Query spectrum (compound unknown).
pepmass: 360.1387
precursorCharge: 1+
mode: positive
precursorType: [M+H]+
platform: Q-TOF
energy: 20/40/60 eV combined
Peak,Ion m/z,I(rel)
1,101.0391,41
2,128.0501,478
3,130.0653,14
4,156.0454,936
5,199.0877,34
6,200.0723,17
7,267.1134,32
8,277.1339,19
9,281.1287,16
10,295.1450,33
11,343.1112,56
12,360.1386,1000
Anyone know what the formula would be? C18H21N3O3S
In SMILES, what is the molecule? N=S1(=O)CCC2(CC1)CN(C(=O)c1ccc3ccncc3c1)CCO2
